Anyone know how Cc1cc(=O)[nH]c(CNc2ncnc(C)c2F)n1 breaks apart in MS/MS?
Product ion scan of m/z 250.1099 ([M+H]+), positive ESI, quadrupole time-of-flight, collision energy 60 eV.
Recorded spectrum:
140.0625(1000) (C6H7FN3+)
113.0521(366) (C5H6FN2+)
111.0368(184) (C5H4FN2+)
86.0409(126)
72.0255(89)
95.0617(77)
93.0460(70)
112.0443(67) (C5H5FN2+)
70.0100(63)
128.0634(55) (C5H7FN3+)
84.0453(55)
138.0475(53) (C6H5FN3+)
